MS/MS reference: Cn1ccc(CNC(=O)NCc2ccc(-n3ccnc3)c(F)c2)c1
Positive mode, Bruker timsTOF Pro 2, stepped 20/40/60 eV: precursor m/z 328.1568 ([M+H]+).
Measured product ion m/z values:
(94.066 111) | (148.056 95) | (156.069 29) | (162.059 24) | (175.067 37) | (176.075 384) | (192.094 44) | (218.073 1000) | (328.157 504)
CCS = 191.1
